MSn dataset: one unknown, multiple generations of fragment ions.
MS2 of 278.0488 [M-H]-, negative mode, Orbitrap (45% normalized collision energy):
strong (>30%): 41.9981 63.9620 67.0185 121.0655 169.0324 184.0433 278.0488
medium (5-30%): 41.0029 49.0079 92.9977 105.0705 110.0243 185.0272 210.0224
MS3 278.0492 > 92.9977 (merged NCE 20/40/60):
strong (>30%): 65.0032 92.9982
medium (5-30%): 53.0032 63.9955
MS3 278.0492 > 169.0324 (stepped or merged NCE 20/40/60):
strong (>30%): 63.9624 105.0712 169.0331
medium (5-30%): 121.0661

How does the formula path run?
C13H12NO4S- -(C8H11NO2S)-> C5HO2-
C13H12NO4S- -(C5H3NO2)-> C8H9O2S-
Best-fit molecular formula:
C13H13NO4S
Resolved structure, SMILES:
Cc1ccc(S(=O)(=O)NC(=O)c2ccco2)cc1C
